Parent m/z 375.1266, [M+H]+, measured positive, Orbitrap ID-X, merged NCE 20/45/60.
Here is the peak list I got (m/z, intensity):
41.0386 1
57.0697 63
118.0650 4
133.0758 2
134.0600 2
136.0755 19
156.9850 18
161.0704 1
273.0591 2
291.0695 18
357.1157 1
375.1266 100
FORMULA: C20H20ClFN2O2
SMILES: CC(C)(C)C(=O)N1CCc2ccc(NC(=O)c3ccc(F)cc3Cl)cc21
